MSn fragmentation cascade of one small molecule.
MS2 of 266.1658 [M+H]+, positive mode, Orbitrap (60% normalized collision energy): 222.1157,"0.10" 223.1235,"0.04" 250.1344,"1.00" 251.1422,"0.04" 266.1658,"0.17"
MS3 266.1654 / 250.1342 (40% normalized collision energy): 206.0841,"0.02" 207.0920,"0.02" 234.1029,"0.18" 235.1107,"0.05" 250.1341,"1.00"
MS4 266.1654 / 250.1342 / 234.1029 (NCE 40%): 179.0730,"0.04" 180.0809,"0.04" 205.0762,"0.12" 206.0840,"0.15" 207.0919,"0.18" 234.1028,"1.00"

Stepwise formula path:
C17H20N3+, minus CH4 gives C16H16N3+, minus CH4 gives C15H12N3+
Formula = C17H19N3
Smiles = CN(C)c1ccc2cc3ccc(N(C)C)cc3nc2c1
Name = Acridine orange
